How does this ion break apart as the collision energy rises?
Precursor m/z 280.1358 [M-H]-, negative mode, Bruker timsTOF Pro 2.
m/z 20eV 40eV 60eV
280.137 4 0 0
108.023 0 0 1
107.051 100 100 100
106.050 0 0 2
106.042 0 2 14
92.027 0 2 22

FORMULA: C15H20FNO3
SMILES: c1cc(C)cc(OCCN2CCC(CF)(C(=O)O)C2)c1
